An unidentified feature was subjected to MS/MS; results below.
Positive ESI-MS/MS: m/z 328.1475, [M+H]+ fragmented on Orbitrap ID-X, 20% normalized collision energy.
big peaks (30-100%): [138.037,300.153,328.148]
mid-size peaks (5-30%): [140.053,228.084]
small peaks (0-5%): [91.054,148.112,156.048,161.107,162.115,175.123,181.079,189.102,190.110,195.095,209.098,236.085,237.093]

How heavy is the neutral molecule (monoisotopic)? 327.1405
PRECURSOR_FORMULA: C18H22N3OS+
Which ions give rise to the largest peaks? 300.153 C17H22N3S+; 195.095 C10H15N2S+; 189.102 C11H13N2O+; 148.112 C10H14N+; 140.053 C7H10NS+; 138.037 C7H8NS+
What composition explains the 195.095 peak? C10H15N2S+
Neutral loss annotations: CO (carbon monoxide) to 300.153
Which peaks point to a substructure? 91.054 = benzyl/tropylium
Which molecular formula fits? C18H21N3OS
Rings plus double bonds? 10
Which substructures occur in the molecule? lactam; tertiary amine; benzene ring; piperazine; thiazole
Annotation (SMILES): O=C1CN(Cc2csc(C3CC3)n2)CCN1Cc1ccccc1
